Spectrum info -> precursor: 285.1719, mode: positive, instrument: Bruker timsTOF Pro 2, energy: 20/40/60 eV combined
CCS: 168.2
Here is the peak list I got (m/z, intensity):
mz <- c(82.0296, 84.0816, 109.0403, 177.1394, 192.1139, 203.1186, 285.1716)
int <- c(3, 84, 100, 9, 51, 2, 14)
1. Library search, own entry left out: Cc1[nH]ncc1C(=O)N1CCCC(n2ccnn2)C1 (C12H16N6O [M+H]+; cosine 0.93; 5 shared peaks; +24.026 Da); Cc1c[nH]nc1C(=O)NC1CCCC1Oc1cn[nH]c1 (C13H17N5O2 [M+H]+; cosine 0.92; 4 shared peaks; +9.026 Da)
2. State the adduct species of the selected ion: [M+H]+
3. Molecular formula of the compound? C16H20N4O
4. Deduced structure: Cc1[nH]ncc1C(=O)N1CCCC(Nc2ccccc2)C1
